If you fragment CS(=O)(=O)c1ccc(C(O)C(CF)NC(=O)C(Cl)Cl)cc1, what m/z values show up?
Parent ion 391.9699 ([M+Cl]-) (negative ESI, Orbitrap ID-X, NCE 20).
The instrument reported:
(355.9916; 100)
(335.9857; 77)
(227.0381; 2)
(218.9884; 50)
(185.0278; 10)
(183.0119; 7)
(151.9675; 7)
(119.0502; 5)
